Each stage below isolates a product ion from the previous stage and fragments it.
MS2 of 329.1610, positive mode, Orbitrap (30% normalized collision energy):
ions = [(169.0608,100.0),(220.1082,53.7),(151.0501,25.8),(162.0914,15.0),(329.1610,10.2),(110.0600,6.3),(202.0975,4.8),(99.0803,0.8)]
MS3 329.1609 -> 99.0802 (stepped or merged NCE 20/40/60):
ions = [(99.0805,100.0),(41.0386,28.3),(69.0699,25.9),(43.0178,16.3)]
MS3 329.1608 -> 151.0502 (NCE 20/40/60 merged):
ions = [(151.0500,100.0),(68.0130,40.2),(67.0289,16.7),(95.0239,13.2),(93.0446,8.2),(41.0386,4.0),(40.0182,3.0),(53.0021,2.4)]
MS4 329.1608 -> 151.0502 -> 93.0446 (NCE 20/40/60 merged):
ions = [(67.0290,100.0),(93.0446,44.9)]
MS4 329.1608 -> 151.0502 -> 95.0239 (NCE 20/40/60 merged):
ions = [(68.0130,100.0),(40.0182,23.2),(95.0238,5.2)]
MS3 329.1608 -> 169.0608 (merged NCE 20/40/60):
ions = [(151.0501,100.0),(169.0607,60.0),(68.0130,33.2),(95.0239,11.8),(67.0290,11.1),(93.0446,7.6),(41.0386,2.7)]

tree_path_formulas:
C17H21N4O3+ -(C10H14N2O)-> C7H7N2O2+ -(C2H2O2)-> C5H5N2+
C17H21N4O3+ -(C10H14N2O)-> C7H7N2O2+ -(C3H4O)-> C4H3N2O+
adduct: [M+H]+
formula: C17H20N4O3
smiles: Cc1cccc(OC2CCN(C(=O)c3cc4n(n3)CCCO4)C2)n1
